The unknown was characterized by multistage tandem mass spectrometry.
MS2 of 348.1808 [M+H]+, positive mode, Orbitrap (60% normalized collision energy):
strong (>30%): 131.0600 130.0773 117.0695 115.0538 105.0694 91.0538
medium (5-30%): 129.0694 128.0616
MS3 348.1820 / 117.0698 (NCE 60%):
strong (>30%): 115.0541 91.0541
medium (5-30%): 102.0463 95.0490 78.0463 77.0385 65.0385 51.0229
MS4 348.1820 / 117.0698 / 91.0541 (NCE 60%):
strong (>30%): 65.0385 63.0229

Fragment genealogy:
C20H22N5O+, minus C11H13N5O gives C9H9+, minus C2H2 gives C7H7+
Q: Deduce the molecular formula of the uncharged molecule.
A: C20H21N5O
Q: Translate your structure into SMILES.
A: c1cc(-n2cnnn2)ccc1CC(=O)NC1CC(C)(c2ccccc2)C1
